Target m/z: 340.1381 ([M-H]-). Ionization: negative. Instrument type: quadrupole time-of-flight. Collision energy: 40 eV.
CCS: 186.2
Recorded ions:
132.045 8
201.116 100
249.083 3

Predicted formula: C20H23NO2S. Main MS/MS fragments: 201.116 C13H15NO-, 132.045 C8H6NO-. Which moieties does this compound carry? amide, benzene ring. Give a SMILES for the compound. O=C(Nc1cccc(CS(=O)Cc2ccccc2)c1)C1CCCC1. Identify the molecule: N-[3-(phenylmethanesulfinylmethyl)phenyl]cyclopentanecarboxamide.
